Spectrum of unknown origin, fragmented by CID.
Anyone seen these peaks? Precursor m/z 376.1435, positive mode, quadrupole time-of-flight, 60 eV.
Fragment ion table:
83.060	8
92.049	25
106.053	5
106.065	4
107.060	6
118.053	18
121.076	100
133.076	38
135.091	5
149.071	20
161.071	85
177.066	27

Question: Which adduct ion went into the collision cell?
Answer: [M+H]+
Question: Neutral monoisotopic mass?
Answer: 375.1365
Question: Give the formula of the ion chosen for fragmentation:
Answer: C17H22N5O3S+
Question: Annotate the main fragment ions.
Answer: 161.071 C9H9N2O+, 133.076 C8H9N2+, 121.076 C7H9N2+
Question: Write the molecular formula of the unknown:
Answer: C17H21N5O3S
Question: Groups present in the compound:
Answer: sulfonamide, benzene ring, imidazole
Question: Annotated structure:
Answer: Cn1c(=O)n(C)c2cc(S(=O)(=O)NCC3CCn4ccnc4C3)ccc21
